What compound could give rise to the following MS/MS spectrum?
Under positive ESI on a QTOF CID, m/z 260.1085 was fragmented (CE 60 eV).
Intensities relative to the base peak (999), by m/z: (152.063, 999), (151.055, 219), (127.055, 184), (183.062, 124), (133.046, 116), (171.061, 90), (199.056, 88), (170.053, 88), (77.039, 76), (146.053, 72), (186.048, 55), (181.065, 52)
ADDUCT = [M+H]+
FORMULA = C15H14FNO2
SMILES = CC(=O)NCc1ccccc1Oc1ccccc1F
